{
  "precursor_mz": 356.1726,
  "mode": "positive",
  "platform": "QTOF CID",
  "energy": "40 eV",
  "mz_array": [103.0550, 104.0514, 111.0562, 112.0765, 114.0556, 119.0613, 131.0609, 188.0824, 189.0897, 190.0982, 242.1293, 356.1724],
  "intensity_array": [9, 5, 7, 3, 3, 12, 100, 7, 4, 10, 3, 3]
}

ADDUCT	[M+H]+
NEUTRAL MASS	355.1644
PRECURSOR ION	C18H22N5O3+
FRAGMENTS	190.0982 C10H12N3O+; 188.0824 C10H10N3O+; 131.0609 C8H7N2+; 119.0613 C7H7N2+; 111.0562 C5H7N2O+
FORMULA	C18H21N5O3
RDBE	11
GROUPS	amide; benzene ring; pyrazole
SMILES	CN(C(=O)Cn1cc2ccccc2n1)C1COCC1Oc1cnn(C)c1
NAME	2-(2H-indazol-2-yl)-N-methyl-N-[(3S,4S)-4-[(1-methyl-1H-pyrazol-4-yl)oxy]oxolan-3-yl]acetamide
